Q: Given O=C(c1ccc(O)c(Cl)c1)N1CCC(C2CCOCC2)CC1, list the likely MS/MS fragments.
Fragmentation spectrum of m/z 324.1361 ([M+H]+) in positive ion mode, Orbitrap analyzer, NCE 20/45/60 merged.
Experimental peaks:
strong (>30%): 154.9891 [C7H4ClO2+] 324.1363 [C17H23ClNO3+]
medium (5-30%): 98.9993 [C5H4Cl+] 170.1538 [C10H20NO+]
weak (<5%): 145.0049
